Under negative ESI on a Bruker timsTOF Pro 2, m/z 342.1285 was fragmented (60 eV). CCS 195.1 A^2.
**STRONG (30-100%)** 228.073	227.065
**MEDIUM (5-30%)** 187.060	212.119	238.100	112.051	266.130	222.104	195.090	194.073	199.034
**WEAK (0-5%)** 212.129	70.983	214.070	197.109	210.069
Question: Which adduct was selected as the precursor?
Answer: [M-H]-
Question: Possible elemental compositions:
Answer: C18H18F5N (-0.5 ppm), C9H23FN7O2PS (+0.6 ppm), C18H21N3O2S (+1.0 ppm), C14H24ClF2NO4 (-1.2 ppm); 59 CHNOPSFCl formulas within 10 ppm
Question: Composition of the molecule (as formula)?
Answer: C18H21N3O2S
Question: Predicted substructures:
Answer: amide; benzene ring; thiazole
Question: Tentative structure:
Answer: CC(=O)NC(C)C(=O)Nc1nc(-c2ccc3c(c2)CCCC3)cs1
Question: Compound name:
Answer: 2-acetamido-N-[4-(5,6,7,8-tetrahydronaphthalen-2-yl)-1,3-thiazol-2-yl]propanamide
